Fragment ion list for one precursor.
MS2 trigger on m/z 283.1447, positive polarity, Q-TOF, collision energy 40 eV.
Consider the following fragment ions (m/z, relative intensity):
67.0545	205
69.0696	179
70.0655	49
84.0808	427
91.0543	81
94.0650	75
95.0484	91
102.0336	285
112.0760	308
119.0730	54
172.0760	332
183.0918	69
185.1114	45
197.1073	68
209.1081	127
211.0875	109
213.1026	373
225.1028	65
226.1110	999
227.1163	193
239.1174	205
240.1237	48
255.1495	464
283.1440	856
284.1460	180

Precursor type [M+H-H2O]+; M(neutral) = 283.1447 + 17.0033 = 300.1480 Da.
Considering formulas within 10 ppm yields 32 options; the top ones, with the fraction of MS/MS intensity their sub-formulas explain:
C17H20N2O3 +2.0 ppm, 96%
C9H24N4O5S +4.2 ppm, 85%
C11H21N6O2P +5.4 ppm, 96%
C10H17FN8O2 +7.1 ppm, 96%
Equal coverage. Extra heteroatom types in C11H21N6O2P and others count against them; C17H20N2O3 stands (+2.0 ppm, RDBE 9).
Assigned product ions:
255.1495 C16H19N2O+, loss of carbon monoxide (CO)
226.1110 C14H14N2O+, loss of C3H5O
213.1026 C13H13N2O+, loss of C4H6O
172.0760 C11H10NO+, loss of C6H9NO
84.0808 C5H10N+, loss of C12H9NO2; tetrahydropyridinium (piperidine type)
ID: Cc1cc2occ(C(=O)NCC3CCCC(=O)N3)c2cc1C  FORMULA: C17H20N2O3
